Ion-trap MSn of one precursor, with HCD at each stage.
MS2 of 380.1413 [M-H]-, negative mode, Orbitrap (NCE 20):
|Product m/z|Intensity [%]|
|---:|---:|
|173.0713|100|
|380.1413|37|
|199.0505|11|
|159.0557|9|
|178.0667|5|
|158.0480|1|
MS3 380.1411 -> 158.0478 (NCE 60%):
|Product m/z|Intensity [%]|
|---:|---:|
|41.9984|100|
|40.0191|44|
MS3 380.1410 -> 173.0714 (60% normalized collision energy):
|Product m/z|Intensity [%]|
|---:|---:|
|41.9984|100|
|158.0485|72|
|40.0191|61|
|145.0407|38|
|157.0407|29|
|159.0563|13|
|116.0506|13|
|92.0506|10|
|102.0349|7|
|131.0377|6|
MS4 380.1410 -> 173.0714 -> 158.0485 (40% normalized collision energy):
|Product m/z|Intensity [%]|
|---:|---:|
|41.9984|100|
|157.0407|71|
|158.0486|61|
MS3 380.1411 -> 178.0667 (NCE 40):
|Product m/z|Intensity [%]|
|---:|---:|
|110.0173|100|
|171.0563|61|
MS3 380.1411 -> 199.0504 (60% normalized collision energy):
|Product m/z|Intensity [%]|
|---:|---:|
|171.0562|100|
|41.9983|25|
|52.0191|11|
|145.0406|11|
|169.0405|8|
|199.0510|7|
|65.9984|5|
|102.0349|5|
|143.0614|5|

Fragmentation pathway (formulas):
C21H19FN3O3- -(C12H13FNO2)-> C9H6N2O-
C21H19FN3O3- -(C11H10FNO2)-> C10H9N2O- -(CH3)-> C9H6N2O-
C21H19FN3O3- -(C10H12FNO)-> C11H7N2O2-
Formula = C21H20FN3O3
Smiles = COc1cc2c(cc1F)CCC2NC(=O)Cn1c(C)nc2ccccc2c1=O
